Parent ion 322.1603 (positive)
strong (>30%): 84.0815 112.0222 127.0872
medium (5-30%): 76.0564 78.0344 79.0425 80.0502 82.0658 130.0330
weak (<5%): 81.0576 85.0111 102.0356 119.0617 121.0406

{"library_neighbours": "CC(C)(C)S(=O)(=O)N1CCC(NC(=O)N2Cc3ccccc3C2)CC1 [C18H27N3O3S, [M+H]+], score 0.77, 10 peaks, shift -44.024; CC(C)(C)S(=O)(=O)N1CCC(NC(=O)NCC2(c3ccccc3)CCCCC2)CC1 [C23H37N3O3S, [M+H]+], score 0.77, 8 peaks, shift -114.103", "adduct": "[M+H]+", "formula": "C13H24FN3O3S", "fragments": "127.0872 C6H11N2O+, 102.0356 C4H5FNO+, 84.0815 C5H10N+, 82.0658 C5H8N+, 76.0564 C3H7FN+", "smiles": "CC(C)(C)S(=O)(=O)N1CCC(NC(=O)N2CC(F)C2)CC1", "instrument": "Bruker timsTOF Pro 2", "collision_energy": "60 eV", "ccs": "167.2"}
